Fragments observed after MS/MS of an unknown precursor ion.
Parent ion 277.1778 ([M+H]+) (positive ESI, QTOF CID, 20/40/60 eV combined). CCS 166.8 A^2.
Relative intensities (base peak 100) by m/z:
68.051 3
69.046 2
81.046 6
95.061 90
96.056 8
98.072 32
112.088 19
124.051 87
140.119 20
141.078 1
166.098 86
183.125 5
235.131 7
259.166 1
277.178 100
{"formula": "C13H20N6O", "groups": "urea, pyrazole", "smiles": "Cc1cc(NC(=O)NCCc2cn[nH]c2)nn1C(C)C"}
